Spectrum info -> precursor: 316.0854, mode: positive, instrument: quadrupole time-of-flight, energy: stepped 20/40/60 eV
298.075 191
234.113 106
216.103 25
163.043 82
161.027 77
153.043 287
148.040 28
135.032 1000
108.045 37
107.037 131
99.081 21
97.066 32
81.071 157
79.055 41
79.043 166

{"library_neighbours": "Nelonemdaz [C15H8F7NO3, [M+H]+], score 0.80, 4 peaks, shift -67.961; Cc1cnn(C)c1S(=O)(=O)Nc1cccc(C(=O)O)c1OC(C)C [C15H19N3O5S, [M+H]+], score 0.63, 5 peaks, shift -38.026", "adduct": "[M+H]+", "neutral_mass": "315.0777", "formula": "C13H17NO6S", "smiles": "O=C(O)c1cccc(NS(=O)(=O)CC2CCCCO2)c1O", "name": "2-hydroxy-3-[(oxan-2-yl)methanesulfonamido]benzoic acid"}
